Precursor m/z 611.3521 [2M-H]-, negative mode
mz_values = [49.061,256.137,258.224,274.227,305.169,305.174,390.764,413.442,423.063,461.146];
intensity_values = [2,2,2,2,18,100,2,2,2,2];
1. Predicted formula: C14H22N6O2
2. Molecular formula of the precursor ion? C28H43N12O4-
3. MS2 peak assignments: 305.174 C14H21N6O2-
4. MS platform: Bruker timsTOF Pro 2
5. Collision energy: stepped 20/40/60 eV
6. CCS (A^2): 231.6
